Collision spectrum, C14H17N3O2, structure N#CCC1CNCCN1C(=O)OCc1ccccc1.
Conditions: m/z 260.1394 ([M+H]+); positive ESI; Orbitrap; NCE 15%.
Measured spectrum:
strong (>30%): 91.0534
medium (5-30%): 85.0753 216.1495 [C13H18N3+] 260.1395 [C14H18N3O2+]
weak (<5%): 132.0800 [C9H10N+]
